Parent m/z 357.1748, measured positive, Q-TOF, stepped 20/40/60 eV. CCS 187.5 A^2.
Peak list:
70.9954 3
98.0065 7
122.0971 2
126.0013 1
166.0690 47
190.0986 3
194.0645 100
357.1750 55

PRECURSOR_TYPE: [M+H]+. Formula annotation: C19H24N4OS. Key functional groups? amide, pyridine, piperazine, thiazole. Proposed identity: 1-(2-cyclopentyl-4-methyl-1,3-thiazole-5-carbonyl)-4-(pyridin-2-yl)piperazine. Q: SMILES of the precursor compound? Cc1nc(C2CCCC2)sc1C(=O)N1CCN(c2ccccn2)CC1.
